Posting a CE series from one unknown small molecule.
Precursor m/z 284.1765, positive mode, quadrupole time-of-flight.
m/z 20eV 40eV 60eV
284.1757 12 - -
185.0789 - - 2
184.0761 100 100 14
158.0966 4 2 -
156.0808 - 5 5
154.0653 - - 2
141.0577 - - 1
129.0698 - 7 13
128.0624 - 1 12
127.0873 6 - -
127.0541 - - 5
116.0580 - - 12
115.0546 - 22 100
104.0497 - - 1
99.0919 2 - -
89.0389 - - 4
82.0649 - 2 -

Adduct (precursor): [M+H]+. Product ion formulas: 184.0761 C12H10NO+. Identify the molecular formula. C17H21N3O. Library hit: 1-(1-methyl-5-phenyl-1H-pyrrole-2-carbonyl)piperidin-3-amine. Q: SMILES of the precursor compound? Cn1c(C(=O)N2CCCC(N)C2)ccc1-c1ccccc1.
